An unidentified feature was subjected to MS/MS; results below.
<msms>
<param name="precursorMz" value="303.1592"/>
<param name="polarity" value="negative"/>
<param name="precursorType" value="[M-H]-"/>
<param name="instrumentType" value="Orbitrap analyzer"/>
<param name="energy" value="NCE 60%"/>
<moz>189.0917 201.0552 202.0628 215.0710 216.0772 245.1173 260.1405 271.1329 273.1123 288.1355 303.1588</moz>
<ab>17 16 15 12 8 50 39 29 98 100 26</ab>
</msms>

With [M-H]- as the ion type, we get M = 303.1592 + 1.0073 = 304.1665.
Of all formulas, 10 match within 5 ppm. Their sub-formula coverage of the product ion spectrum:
C13H25ClN4O2 -0.4 ppm, 93%
C8H22F2N6O4 -1.9 ppm, 94%
C18H24O4 -3.2 ppm, 98%
The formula C18H24O4 best accounts for the observed fragments, at -3.2 ppm and RDBE 7.
Top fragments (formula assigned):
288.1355 C17H20O4-, loss of a methyl radical (CH3)
273.1123 C16H17O4-, loss of C2H6
271.1329 C17H19O3-, loss of methanol (CH4O)
260.1405 C16H20O3-, loss of C2H3O
245.1173 C15H17O3-, loss of C3H6O
215.0710 C13H11O3-, loss of C5H12O
202.0628 C12H10O3-, loss of C6H13O
201.0552 C12H9O3-, loss of C6H14O
189.0917 C12H13O2-, loss of C6H10O2
It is 2,6-dihydroxy-7-methoxy-1,1,4a-trimethyl-3,4,10,10a-tetrahydro-2H-phenanthren-9-one, C18H24O4; SMILES string COc1cc2c(cc1O)C1(C)CCC(O)C(C)(C)C1CC2=O.
NPClassifier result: Terpenoids > Diterpenoids > Podocarpane diterpenoids
